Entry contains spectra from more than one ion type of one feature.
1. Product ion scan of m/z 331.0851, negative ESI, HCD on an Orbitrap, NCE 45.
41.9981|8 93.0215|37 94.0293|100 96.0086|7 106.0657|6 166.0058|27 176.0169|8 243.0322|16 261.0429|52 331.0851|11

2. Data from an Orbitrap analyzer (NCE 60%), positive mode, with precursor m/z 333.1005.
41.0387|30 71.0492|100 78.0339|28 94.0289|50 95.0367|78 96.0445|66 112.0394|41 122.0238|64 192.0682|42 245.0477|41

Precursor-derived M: 332.0924 from 331.0851 as [M-H]-; 332.0932 from 333.1005 as [M+H]+.
Formula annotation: C17H17ClN2O3
Annotate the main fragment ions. from the [M-H]- precursor, 261.0429 C13H10ClN2O2-, 243.0322 C13H8ClN2O-, 166.0058 C8H5ClNO-, 94.0293 C5H4NO-, 41.9981 CNO-
Compound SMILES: Cc1ccc(Cl)cc1NC(=O)c1ccnc(OC2CCOC2)c1
